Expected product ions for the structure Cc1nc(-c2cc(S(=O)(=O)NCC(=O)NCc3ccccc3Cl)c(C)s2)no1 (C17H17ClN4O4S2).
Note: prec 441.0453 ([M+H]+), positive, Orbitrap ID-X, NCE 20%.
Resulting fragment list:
LARGE (>30%): 125.015 | MEDIUM (5-30%): 181.052 261.010 | SMALL (<5%): 142.041 226.994 242.989 263.040 305.051 396.024 441.045
